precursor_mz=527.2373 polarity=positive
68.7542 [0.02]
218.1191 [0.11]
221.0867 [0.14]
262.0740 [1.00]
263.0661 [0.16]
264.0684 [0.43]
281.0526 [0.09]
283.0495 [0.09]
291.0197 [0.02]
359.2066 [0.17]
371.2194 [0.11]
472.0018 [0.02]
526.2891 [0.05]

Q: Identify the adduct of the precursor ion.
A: [2M+H]+
Q: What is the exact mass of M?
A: 263.1158
Q: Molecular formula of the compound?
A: C14H17NO4
Q: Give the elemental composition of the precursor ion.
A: C28H35N2O8+
Q: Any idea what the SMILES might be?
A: Cc1ccc(CC(=O)NC2CCOC2C(=O)O)cc1
Q: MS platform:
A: Bruker timsTOF Pro 2
Q: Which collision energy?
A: 40 eV
Q: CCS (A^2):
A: 218.7
